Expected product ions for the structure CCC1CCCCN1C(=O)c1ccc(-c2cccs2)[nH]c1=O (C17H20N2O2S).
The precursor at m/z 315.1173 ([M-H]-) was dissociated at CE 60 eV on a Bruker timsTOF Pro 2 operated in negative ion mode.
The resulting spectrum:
147.0147 999
82.9965 192
176.0172 164
142.0279 130
175.0096 97
202.0317 82
114.0339 48
174.0003 32
73.0096 32
158.0231 25
